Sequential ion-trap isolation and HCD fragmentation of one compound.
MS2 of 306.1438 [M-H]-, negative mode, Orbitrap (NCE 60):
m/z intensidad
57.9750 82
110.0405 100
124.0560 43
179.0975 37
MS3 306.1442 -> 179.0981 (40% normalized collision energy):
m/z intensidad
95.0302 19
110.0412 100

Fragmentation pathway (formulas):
C16H21FN3S- -(C6H9NS)-> C10H12FN2-
formula	C16H22FN3S
smiles	Fc1ccc(N2CCN(C(=S)NC3CCCC3)CC2)cc1
